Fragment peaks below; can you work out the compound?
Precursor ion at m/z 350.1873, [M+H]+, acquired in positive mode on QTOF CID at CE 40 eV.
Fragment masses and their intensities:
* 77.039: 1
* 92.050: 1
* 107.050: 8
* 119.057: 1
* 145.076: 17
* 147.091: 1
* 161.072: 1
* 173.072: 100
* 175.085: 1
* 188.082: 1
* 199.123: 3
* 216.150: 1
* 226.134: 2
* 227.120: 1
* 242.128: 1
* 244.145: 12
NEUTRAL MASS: 349.1790
PRECURSOR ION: C21H24N3O2+
FRAGMENTS: 244.145 C14H18N3O+, 173.072 C10H9N2O+, 145.076 C9H9N2+
FORMULA: C21H23N3O2
RDBE: 12
GROUPS: tertiary amine, benzene ring, pyridine, pyrimidine
SMILES: Cc1cccn2c(=O)cc(CN3Cc4ccccc4OC(C)(C)C3)nc12
NAME: 2-[(2,2-dimethyl-2,3,4,5-tetrahydro-1,4-benzoxazepin-4-yl)methyl]-9-methyl-4H-pyrido[1,2-a]pyrimidin-4-one
